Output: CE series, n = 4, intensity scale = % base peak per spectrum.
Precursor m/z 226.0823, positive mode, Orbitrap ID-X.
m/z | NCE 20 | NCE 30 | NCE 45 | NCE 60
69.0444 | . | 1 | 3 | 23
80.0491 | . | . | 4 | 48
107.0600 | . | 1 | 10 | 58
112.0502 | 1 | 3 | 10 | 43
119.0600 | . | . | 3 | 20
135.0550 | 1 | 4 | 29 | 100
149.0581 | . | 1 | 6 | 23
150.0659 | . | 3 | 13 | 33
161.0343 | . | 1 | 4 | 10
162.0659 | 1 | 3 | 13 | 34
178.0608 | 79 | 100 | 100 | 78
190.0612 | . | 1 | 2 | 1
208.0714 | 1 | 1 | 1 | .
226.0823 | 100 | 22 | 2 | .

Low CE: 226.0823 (C9H12N3O4+) most intense. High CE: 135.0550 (C7H7N2O+) most intense.
Ion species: [M+H]+. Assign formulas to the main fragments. 178.0608 C8H8N3O2+, 162.0659 C8H8N3O+, 150.0659 C7H8N3O+, 149.0581 C7H7N3O+, 135.0550 C7H7N2O+, 112.0502 C4H6N3O+. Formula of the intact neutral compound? C9H11N3O4. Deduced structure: N=c1ccn2c(n1)OC1C(O)C(CO)OC12.
